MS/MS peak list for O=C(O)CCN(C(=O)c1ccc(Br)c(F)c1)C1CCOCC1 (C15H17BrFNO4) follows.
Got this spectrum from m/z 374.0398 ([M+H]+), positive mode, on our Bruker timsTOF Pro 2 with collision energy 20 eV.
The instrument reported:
83.049 <3> [C5H7O+], 85.065 <4> [C5H9O+], 114.092 <12> [C6H12NO+], 156.102 <2> [C8H14NO2+], 200.935 <49> [C7H3BrFO+], 229.961 <8> [C8H6BrFNO+], 271.973 <100> [C10H8BrFNO2+], 289.982 <50> [C10H10BrFNO3+], 314.018 <5> [C13H14BrFNO2+], 356.030 <35> [C15H16BrFNO3+], 374.041 <18> [C15H18BrFNO4+]
CCS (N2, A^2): 175.2
